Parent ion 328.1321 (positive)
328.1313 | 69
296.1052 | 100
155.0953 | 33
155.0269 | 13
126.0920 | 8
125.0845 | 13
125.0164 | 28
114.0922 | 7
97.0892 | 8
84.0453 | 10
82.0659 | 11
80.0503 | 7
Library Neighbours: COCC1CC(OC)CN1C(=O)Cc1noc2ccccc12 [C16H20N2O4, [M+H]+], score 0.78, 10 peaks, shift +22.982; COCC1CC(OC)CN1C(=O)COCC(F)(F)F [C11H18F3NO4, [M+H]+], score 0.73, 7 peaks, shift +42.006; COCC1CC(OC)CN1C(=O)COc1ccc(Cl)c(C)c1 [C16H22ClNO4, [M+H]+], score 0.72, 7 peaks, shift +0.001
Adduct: [M+H]+
Neutral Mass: 327.1237
Formula: C16H22ClNO4
Precursor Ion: C16H23ClNO4+
Fragments: 296.1052 C15H19ClNO3+, 155.0953 C8H13NO2+, 125.0164 C7H6Cl+
Groups: amide, methoxy, benzene ring, pyrrolidine, aryl chloride
Smiles: COCC1CC(OC)CN1C(=O)COc1cccc(Cl)c1C
Instrument: Bruker timsTOF Pro 2
Collision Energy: stepped 20/40/60 eV
Ccs: 174.9
